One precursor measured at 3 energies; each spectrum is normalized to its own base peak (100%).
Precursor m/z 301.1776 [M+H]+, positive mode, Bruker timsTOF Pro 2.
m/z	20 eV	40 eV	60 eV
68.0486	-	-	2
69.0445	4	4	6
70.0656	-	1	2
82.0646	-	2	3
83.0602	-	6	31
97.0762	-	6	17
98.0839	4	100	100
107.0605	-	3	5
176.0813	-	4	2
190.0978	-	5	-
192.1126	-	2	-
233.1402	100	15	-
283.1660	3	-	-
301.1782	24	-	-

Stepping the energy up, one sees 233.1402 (C12H17N4O+) lose its lead to 98.0839 (C5H10N2+).
Which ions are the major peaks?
233.1402 C12H17N4O+, 98.0839 C5H10N2+, 97.0762 C5H9N2+, 83.0602 C4H7N2+
Composition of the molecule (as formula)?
C15H20N6O
Identify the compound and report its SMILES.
Cc1cc(C(=O)N2CCN(C)C(c3ncc[nH]3)C2)nc(C)n1
